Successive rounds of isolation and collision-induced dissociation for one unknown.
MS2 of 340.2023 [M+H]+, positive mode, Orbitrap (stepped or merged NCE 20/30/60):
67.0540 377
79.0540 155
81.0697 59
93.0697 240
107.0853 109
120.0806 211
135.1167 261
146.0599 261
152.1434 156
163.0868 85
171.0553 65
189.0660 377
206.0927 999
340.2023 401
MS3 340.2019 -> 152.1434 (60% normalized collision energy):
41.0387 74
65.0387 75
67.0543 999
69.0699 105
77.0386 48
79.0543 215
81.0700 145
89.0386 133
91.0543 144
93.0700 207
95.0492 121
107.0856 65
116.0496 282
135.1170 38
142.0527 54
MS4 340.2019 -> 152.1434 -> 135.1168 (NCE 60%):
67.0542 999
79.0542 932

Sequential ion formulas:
C20H26N3O2+ -(C10H8N2O2)-> C10H18N+ -(H3N)-> C10H15+
1. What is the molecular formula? C20H25N3O2
2. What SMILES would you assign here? O=C(Nc1ccc2c(c1)C(=O)NCC2)NC1CC2CC1C1CCCC21
